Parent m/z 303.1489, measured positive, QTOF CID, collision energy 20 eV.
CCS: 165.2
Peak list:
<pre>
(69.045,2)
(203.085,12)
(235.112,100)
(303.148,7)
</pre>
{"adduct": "[M+H]+", "neutral_mass": "302.1413", "formula": "C12H22N4O3S", "fragments": "235.112 C9H19N2O3S+; 203.085 C8H15N2O2S+", "smiles": "CCS(=O)(=O)NCCN1CC(OC)CC1c1ncc[nH]1"}
